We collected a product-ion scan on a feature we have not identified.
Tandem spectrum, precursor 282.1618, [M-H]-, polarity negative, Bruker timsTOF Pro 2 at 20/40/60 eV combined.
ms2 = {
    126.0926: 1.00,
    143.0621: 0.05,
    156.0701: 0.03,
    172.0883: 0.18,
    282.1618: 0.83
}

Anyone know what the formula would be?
C17H21N3O
In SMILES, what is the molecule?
C(NC(=O)CC1CCCC1)c1ncc(-c2ccccc2)[nH]1
Compound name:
2-cyclopentyl-N-[(5-phenyl-1H-imidazol-2-yl)methyl]acetamide
